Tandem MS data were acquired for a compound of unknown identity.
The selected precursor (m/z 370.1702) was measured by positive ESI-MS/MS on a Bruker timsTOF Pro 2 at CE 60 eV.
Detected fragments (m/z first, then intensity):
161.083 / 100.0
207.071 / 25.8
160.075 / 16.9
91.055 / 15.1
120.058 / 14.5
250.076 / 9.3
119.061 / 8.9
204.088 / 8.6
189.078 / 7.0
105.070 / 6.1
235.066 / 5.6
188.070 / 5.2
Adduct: [M+H]+
Neutral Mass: 369.1623
Precursor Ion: C19H24N5OS+
Fragments: 207.071 C9H11N4S+; 161.083 C8H9N4+; 160.075 C10H10NO+
Diagnostic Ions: 91.055 = benzyl/tropylium
Formula: C19H23N5OS
Rdbe: 11
Groups: amide; thioether; benzene ring; pyrimidine
Smiles: CSc1nc2nc(C)c(CC(=O)NCC(C)c3ccccc3)c(C)n2n1
